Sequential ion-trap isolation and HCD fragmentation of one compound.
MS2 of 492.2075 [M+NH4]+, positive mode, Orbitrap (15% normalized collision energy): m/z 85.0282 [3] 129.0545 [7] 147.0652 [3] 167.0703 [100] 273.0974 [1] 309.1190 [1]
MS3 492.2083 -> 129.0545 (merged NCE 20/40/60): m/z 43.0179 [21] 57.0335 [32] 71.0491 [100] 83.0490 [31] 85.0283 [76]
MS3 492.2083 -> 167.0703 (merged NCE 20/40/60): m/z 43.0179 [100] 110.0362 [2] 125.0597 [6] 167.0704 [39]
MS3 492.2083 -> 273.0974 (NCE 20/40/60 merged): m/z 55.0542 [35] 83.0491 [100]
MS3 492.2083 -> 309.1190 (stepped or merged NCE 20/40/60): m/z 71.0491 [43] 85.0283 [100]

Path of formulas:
C21H34NO12+ -(C15H25NO9)-> C6H9O3+
C21H34NO12+ -(C12H23NO9)-> C9H11O3+
C21H34NO12+ -(C9H17NO5)-> C12H17O7+
C21H34NO12+ -(C9H13NO3)-> C12H21O9+
Formula: C21H30O12
Class: Organooxygen compounds / Carbohydrates and carbohydrate conjugates
Name: 2-methoxy-4-acetylphenol 1-O-alpha-rhamnopyranosyl-(1''->6')-beta-glucopyranoside
Smiles: COc1cc(C(C)=O)ccc1OC1OC(COC2OC(C)C(O)C(O)C2O)C(O)C(O)C1O
